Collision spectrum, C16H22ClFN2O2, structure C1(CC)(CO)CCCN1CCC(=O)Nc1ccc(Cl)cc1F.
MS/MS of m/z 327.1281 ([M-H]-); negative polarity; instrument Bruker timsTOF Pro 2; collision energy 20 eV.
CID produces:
moz: 327.128; h: 100; ion: C16H21ClFN2O2- / moz: 144.002; h: 70; ion: C6H4ClFN- / moz: 178.006; h: 29; ion: C9H5ClNO- / moz: 128.108; h: 23; ion: C7H14NO- / moz: 184.087; h: 4
Collision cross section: 201.0
